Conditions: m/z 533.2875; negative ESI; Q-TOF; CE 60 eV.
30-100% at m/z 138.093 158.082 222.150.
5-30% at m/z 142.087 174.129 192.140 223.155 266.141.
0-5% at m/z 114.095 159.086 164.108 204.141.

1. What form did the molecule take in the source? [2M-H]-
2. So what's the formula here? C14H21NO4
3. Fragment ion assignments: 266.141 C14H20NO4-, 222.150 C13H20NO2-, 174.129 C12H16N-, 158.082 C7H12NO3-, 138.093 C8H12NO-
4. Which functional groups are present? carboxylic acid, amide
5. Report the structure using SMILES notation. O=C(O)CN(C(=O)C1CC=CCC1)C1CCOCC1
